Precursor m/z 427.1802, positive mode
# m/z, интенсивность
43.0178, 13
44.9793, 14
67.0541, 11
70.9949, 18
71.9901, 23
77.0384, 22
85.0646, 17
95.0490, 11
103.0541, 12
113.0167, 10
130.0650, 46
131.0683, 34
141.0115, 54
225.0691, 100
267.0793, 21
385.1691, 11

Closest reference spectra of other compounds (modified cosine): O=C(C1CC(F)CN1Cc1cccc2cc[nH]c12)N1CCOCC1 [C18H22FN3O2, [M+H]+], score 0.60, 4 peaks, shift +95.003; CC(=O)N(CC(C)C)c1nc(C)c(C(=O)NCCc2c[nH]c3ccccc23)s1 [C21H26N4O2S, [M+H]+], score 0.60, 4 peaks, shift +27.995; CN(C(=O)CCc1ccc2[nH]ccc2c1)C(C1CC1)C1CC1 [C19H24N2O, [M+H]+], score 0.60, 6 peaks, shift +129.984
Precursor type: [M+H]+
Formula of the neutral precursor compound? C22H26N4O3S
Hallmark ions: 130.0650 = indolylmethyl (quinolinium), 77.0384 = phenyl
How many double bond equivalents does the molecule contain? 12
Class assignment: Indoles
Substructure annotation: amide, benzene ring, indole, thiazole
Annotation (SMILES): CC(=O)N(CC1CCCO1)c1nc(C)c(C(=O)NCCc2c[nH]c3ccccc23)s1
Which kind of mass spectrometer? Orbitrap ID-X, MSn scans merged into one pseudo-MS2
Collision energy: merged NCE 20/30/40/60
